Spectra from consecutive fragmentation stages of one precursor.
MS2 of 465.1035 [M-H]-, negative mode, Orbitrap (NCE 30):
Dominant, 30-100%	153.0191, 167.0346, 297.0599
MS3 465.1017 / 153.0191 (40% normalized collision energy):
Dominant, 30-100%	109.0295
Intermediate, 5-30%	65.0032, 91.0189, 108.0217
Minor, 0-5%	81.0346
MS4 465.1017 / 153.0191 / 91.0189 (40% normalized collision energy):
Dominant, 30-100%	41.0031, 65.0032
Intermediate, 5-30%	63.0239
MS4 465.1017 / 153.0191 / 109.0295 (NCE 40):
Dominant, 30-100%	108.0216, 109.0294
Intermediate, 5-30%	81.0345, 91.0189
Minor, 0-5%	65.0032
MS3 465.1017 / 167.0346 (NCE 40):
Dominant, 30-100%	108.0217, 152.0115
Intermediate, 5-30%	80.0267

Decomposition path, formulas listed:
C21H21O12-, minus C14H16O8 gives C7H5O4-, minus CH2O3 gives C6H3O-
C21H21O12-, minus C14H16O8 gives C7H5O4-, minus CO2 gives C6H5O2-
C21H21O12-, minus C13H14O8 gives C8H7O4-
{"formula": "C21H22O12", "class": "Phenylpropanoids and polyketides > Tannins > Hydrolyzable tannins", "smiles": "COc1cc(C(=O)O)ccc1OC1OC(COC(=O)c2ccc(O)c(O)c2)C(O)C(O)C1O"}
